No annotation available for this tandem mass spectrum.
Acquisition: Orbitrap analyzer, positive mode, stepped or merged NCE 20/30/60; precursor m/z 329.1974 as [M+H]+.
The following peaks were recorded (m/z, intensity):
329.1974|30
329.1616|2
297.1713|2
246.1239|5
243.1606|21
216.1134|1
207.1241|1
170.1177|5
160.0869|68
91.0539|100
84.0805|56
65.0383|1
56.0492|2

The [M+H]+ assignment implies a neutral mass of 329.1974 - 1.0073 = 328.1901 Da.
Filtering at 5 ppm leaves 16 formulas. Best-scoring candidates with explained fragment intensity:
C18H24N4O2 +0.6 ppm, 100%
C11H24N10S -1.5 ppm, 90%
C15H25FN4O3 -2.9 ppm, 64%
C13H25ClN8 +3.2 ppm, 63%
C16H29N2O3P -4.4 ppm, 62%
Evidence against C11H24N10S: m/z 243.1606 is matched only by C14H19N4+ from C18H24N4O2.
Fragment-based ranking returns C18H24N4O2; error = +0.6 ppm, RDBE = 9.
Assign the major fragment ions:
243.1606 C14H19N4+, loss of C4H6O2
170.1177 C9H16NO2+, loss of C9H9N3
160.0869 C9H10N3+, loss of C9H15NO2
91.0539 C7H7+, loss of C11H18N4O2; benzyl/tropylium
84.0805 C5H10N+, loss of C13H15N3O2; tetrahydropyridinium (piperidine type)
Thus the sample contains 1-[2-(4-BENZYL-4H-1,2,4-TRIAZOL-3-YL)PIPERIDIN-1-YL]-3-METHOXYPROPAN-1-ONE (C18H24N4O2), drawn as COCCC(=O)N1CCCCC1c1nncn1Cc1ccccc1.
Can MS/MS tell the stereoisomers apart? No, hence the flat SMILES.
